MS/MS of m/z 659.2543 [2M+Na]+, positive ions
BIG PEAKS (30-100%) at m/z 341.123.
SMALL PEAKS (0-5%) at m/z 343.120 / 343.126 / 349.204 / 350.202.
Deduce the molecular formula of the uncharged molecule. C15H18N4O4
Which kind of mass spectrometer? Bruker timsTOF Pro 2
Collision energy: 40 eV
CCS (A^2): 250.3
